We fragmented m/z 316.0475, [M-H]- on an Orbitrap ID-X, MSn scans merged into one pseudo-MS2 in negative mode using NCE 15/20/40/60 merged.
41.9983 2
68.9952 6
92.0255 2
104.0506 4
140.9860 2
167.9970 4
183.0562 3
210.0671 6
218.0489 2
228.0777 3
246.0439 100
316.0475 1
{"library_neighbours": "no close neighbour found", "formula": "C13H11ClF3N3O", "fragments": "246.0439 C12H9ClN3O-, 210.0671 C12H8N3O-, 167.9970 C6H3ClN3O-, 104.0506 C7H6N-, 68.9952 CF3-", "smiles": "OC(CNc1ncc(Cl)cn1)(c1ccccc1)C(F)(F)F"}
